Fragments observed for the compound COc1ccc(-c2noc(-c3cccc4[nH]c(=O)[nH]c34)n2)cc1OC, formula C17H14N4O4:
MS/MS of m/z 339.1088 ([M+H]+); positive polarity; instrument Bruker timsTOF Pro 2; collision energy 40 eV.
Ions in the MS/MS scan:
161.035 (100) 133.040 (31) 105.045 (24) 142.006 (3)
